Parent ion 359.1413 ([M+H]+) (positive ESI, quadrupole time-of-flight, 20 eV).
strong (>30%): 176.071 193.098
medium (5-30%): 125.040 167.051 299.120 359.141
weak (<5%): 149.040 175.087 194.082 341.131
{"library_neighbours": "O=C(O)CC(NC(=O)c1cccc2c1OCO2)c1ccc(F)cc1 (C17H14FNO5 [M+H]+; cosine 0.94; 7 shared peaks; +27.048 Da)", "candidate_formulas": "C19H19FN2O4 (+3.2 ppm), C15H18N8OS (+4.5 ppm), C14H22N4O5S (+8.2 ppm); 92 CHNOPSFCl formulas within 10 ppm", "formula": "C19H19FN2O4", "neutral_losses": "C2H4O2 (acetic acid) to 299.120", "groups": "carboxylic acid, amide, benzene ring, pyridine, aryl fluoride", "smiles": "O=C(O)CC(NC(=O)c1cc2c([nH]c1=O)CCCC2)c1ccc(F)cc1"}
